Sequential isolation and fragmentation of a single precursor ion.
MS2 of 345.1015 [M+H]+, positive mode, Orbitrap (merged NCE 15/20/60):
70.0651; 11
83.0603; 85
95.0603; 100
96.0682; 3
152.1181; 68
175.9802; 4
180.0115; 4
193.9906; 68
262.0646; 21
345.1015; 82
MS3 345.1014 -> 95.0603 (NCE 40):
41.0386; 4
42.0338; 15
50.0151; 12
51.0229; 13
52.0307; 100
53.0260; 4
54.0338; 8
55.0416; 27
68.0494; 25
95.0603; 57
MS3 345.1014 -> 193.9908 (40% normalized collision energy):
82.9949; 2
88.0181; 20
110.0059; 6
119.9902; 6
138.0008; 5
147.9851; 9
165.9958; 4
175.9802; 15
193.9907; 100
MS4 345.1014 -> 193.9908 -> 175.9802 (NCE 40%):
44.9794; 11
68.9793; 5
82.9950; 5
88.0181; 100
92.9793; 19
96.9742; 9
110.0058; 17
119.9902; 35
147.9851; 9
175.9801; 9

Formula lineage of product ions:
C16H17N4O3S+ -(C11H10N2O3S)-> C5H7N2+
C16H17N4O3S+ -(C8H13N3)-> C8H4NO3S+ -(H2O)-> C8H2NO2S+
formula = C16H16N4O3S
smiles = [nH]1c(C(=O)N(Cc2ccnn2C)C2CC2)cc2scc(C(=O)O)c12
